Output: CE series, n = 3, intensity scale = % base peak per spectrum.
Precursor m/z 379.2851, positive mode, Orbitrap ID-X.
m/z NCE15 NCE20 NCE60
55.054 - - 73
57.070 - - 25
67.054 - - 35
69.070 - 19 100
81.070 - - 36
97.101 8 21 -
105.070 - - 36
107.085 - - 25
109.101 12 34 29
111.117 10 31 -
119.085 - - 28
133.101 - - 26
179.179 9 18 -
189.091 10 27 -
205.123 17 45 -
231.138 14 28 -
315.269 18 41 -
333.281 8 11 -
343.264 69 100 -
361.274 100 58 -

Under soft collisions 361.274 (C23H37O3+) leads; under hard collisions 69.070 (C5H9+) leads.
- Ion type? [M+H-H2O]+
- Product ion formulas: 361.274 C23H37O3+; 343.264 C23H35O2+; 315.269 C22H35O+; 231.138 C15H19O2+; 205.123 C13H17O2+; 189.091 C12H13O2+; 179.179 C13H23+; 133.101 C10H13+
- Identify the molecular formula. C23H40O5
- Which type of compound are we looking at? Prenol lipids / Diterpenoids
- Write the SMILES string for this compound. OC(=O)C(=CC(C)=CC(C)CC(CO)CC(C)CC(C)CC)CC(C)C(=O)O
- Proposed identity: Radiclonic acid
